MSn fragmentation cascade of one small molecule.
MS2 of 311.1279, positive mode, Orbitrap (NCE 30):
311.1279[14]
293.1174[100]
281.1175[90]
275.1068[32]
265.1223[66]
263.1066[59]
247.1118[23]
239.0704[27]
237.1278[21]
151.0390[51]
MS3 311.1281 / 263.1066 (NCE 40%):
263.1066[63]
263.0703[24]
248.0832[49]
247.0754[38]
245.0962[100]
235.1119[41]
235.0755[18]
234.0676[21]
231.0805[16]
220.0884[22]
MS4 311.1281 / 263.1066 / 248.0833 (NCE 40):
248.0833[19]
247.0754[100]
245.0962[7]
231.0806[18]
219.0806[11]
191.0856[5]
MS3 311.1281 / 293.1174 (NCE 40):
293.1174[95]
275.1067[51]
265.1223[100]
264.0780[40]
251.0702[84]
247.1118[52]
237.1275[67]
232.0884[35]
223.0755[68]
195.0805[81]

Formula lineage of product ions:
C19H19O4+, minus CH4O2 gives C18H15O2+, minus CH3 gives C17H12O2+
C19H19O4+, minus H2O gives C19H17O3+
- What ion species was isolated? [M+H]+
- Elemental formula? C19H18O4
- Chemical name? 1,7,8-trihydroxy-3-methyl-2,3,4,7-tetrahydro-1H-benzo[a]anthracen-12-one
- Which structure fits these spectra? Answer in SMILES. CC1Cc2ccc3c(c2C(O)C1)C(=O)c1cccc(O)c1C3O
